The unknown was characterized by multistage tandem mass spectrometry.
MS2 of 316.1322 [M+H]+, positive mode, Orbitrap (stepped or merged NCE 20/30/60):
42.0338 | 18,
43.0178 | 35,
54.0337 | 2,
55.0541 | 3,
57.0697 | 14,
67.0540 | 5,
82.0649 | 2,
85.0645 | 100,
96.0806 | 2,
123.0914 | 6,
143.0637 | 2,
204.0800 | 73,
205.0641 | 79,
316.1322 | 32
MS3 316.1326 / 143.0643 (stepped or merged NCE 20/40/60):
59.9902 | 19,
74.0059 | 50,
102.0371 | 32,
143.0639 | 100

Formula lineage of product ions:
C13H22N3O4S+, minus C7H11NO4 gives C6H11N2S+
Formula	C13H21N3O4S
Smiles	CC(C)c1nc(S(=O)(=O)NC(=O)C2OCCC2C)cn1C
